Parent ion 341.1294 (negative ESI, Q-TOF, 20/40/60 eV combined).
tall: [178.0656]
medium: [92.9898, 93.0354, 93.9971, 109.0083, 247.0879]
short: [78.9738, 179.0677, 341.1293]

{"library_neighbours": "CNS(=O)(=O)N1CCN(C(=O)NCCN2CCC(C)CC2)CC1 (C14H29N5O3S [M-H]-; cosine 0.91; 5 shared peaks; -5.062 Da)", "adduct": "[M-H]-", "formula": "C14H22N4O4S", "precursor_ion": "C14H21N4O4S-", "smiles": "CNS(=O)(=O)N1CCN(C(=O)NCCOc2ccccc2)CC1"}
